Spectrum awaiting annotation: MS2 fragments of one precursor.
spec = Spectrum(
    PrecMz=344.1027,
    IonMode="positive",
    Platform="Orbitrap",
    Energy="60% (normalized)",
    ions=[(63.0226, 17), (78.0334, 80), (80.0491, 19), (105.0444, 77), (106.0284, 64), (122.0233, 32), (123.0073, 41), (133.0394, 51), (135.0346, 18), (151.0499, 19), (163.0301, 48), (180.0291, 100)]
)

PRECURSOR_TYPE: [M+H]+. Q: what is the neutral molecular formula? C17H14FN3O4. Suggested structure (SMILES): CCOC(=O)Cn1cc(-c2nc(-c3ccccc3F)no2)ccc1=O.
